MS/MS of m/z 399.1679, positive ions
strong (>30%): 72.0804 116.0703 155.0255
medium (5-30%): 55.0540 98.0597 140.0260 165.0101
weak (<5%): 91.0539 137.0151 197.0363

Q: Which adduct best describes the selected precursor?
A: [M+H]+
Q: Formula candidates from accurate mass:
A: C19H27ClN2O5 (-0.6 ppm), C21H26N4S2 (+1.8 ppm), C10H26ClF3N8OS (+3.8 ppm), C17H26N4O5S (-4.4 ppm); 61 CHNOPSFCl formulas within 5 ppm
Q: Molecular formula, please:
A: C19H27ClN2O5
Q: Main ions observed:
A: 155.0255 C8H8ClO+, 116.0703 C5H10NO2+, 98.0597 C5H8NO+, 72.0804 C4H10N+, 55.0540 C4H7+
Q: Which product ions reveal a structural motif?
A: 91.0539 = benzyl/tropylium; 72.0804 = valine immonium
Q: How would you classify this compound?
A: Hybrid peptides
Q: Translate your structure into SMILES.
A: COC(=O)CC(NC(=O)C(NC(=O)OC(C)C)C(C)C)c1ccc(Cl)cc1
Q: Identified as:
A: (S,S)-Valifenalate
Q: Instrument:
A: Orbitrap ID-X
Q: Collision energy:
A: NCE 60%
